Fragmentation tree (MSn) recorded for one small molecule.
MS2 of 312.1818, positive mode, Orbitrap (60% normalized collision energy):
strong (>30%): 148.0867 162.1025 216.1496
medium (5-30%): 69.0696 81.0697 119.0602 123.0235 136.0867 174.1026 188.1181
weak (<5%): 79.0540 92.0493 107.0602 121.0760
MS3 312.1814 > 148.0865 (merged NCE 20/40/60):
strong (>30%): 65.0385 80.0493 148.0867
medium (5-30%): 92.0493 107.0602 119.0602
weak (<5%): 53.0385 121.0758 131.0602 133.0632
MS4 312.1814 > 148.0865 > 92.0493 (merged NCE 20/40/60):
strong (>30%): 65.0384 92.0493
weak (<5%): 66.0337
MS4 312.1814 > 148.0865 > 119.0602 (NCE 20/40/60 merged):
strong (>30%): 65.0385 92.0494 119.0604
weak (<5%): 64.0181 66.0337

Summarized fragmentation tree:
C17H22N5O+ -(C9H12N2O)-> C8H10N3+ -(C2H4N2)-> C6H6N+
C17H22N5O+ -(C9H12N2O)-> C8H10N3+ -(CH3N)-> C7H7N2+
Adduct: [M+H]+
Formula: C17H21N5O
Smiles: n1(CC2CCN(c3ncnc4c3CCC4)CC2)cnccc1=O
